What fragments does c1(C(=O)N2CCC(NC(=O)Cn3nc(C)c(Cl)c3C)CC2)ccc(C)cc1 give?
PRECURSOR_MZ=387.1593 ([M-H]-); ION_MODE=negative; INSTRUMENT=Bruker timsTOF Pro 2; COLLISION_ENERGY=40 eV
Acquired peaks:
strong (>30%): 143.038 [C6H8ClN2-] 129.022 [C5H6ClN2-]
medium (5-30%): 134.061 [C8H8NO-] 187.088 [C11H11N2O-] 102.012 243.114 [C14H15N2O2-] 261.081
weak (<5%): 169.017 [C7H6ClN2O-]
